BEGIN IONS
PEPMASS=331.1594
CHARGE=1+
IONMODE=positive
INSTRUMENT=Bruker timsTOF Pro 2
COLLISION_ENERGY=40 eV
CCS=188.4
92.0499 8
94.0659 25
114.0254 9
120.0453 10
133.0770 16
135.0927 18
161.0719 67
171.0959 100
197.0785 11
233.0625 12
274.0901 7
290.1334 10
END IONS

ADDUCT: [M+H]+
NEUTRAL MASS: 330.1514
FORMULA: C17H22N4OS
FRAGMENTS: 171.0959 C8H15N2S+; 161.0719 C9H9N2O+; 135.0927 C8H11N2+
SMILES: C(=O)(Nc1nc(CC(C)(C)C)cs1)c1cnc(C)nc1C1CC1
